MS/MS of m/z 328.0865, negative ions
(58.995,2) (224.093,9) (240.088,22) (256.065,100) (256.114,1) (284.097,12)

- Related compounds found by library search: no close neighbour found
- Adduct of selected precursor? [M-H]-
- What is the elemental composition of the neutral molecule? C15H15N5O2S
- Annotate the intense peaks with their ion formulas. 284.097 C14H14N5S-, 256.065 C12H10N5S-, 224.093 C12H10N5-
- Functional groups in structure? carboxylic acid; thioether; benzene ring; imidazole; pyrimidine
- Molecular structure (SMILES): CC(Sc1nc2c(N)ncnc2n1Cc1ccccc1)C(=O)O
- Which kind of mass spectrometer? Orbitrap ID-X
- Which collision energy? NCE 20
